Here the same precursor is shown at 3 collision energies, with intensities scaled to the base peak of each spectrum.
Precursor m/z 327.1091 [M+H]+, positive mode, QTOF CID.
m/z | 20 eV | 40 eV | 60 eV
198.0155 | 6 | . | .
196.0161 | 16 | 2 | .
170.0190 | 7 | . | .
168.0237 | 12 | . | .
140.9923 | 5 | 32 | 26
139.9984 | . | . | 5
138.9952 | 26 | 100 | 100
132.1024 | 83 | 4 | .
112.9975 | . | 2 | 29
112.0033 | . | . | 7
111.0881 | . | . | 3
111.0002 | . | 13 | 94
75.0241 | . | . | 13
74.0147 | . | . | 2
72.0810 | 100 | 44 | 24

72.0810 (C4H10N+) is most intense at low collision energy but is overtaken by 138.9952 (C7H4ClO+) at high collision energy.
Q: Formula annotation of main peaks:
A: 196.0161 C9H7ClNO2+, 138.9952 C7H4ClO+, 132.1024 C6H14NO2+, 111.0002 C6H4Cl+, 75.0241 C6H3+, 72.0810 C4H10N+
Q: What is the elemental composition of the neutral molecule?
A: C15H19ClN2O4
Q: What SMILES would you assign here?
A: CCC(C)(NC(=O)CNC(=O)c1cccc(Cl)c1)C(=O)OC
